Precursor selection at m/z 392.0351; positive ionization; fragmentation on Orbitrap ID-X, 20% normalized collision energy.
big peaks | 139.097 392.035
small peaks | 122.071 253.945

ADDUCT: [M+H]+
NEUTRAL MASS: 391.0280
FORMULA: C15H14BrN5O3
FRAGMENTS: 139.097 C6H11N4+, 122.071 C6H8N3+
SMILES: O=C1COc2cc(Br)cc(C(=O)NCc3nncn3C3CC3)c2N1
NAME: 7-bromo-N-[(4-cyclopropyl-4H-1,2,4-triazol-3-yl)methyl]-3-oxo-3,4-dihydro-2H-1,4-benzoxazine-5-carboxamide
